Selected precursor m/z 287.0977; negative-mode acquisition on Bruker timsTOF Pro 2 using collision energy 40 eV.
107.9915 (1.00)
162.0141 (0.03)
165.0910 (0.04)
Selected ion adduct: [M-H]-. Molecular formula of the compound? C14H16N4OS. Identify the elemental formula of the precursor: C14H15N4OS-. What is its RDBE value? 9. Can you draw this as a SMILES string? N#Cc1csc(CNc2nnc(C3CCCCC3)o2)c1.
